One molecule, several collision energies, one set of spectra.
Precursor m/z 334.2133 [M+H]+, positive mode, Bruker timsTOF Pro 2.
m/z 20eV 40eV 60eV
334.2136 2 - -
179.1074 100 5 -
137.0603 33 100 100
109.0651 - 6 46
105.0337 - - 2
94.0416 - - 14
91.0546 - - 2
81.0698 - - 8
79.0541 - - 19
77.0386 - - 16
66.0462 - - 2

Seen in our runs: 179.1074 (C11H15O2+) tops the low-energy scan, 137.0603 (C8H9O2+) tops the high-energy scan.
Q: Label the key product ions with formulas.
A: 179.1074 C11H15O2+, 137.0603 C8H9O2+, 109.0651 C7H9O+, 79.0541 C6H7+, 77.0386 C6H5+
Q: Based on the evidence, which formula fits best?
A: C18H27N3O3
Q: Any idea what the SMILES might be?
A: COc1ccc(CN2CCC3C(C2)NC(=O)N3C)c(OC(C)C)c1
